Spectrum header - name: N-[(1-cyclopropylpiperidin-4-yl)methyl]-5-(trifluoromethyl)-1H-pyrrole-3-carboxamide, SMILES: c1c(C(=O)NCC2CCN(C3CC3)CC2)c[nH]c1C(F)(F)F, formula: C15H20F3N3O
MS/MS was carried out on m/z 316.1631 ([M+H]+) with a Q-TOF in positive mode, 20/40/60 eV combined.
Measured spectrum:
strong (>30%): 138.1284 [C9H16N+] 162.0167 [C6H3F3NO+] 316.1642 [C15H21F3N3O+]
medium (5-30%): 142.0104 [C6H2F2NO+]
weak (<5%): 114.0154 [C5H2F2N+]
